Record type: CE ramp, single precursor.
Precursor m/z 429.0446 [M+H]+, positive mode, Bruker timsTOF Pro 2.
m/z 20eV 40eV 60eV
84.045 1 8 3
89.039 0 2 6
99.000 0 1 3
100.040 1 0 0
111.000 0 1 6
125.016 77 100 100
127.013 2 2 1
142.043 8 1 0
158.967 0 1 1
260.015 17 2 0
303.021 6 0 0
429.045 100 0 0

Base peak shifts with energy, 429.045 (C18H19Cl2N2O4S+) first, then 125.016 (C7H6Cl+) at the top of the ramp.
{"formula": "C18H18Cl2N2O4S", "smiles": "O=C(NCc1ccccc1Cl)C1CN(S(=O)(=O)c2ccccc2Cl)CCO1"}
